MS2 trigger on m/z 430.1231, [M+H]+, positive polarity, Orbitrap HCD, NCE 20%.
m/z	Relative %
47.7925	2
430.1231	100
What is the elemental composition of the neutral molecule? C20H24BrN5O.
